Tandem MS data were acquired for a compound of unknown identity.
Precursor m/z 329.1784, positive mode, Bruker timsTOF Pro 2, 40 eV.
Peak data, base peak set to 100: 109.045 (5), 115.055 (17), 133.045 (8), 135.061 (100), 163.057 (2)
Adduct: [M+H]+
Neutral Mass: 328.1699
Precursor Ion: C18H22FN4O+
Fragments: 135.061 C9H8F+; 133.045 C9H6F+; 115.055 C9H7+; 109.045 C7H6F+
Diagnostic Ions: 109.045 = fluorobenzyl
Formula: C18H21FN4O
Rdbe: 10
Groups: amide; benzene ring; piperidine; aryl fluoride
Smiles: O=C(N1CCCC(Cn2cncn2)C1)C1(c2cccc(F)c2)CC1
Name: 1-[1-(3-fluorophenyl)cyclopropanecarbonyl]-3-[(1H-1,2,4-triazol-1-yl)methyl]piperidine
